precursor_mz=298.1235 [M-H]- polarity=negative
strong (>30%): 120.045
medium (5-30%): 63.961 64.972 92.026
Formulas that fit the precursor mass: C13H18F5NO (-0.3 ppm), C13H21N3O3S (+1.4 ppm), C13H19ClFN5 (-1.8 ppm), C11H23FNO5P (+3.3 ppm), C11H20F3N3OS (+9.6 ppm); 32 CHNOPSFCl formulas within 10 ppm. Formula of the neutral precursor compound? C13H21N3O3S. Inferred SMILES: CCN(C)S(=O)(=O)N1CCN(c2cccc(O)c2)CC1. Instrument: Bruker timsTOF Pro 2. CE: 60 eV. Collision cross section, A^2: 175.7.
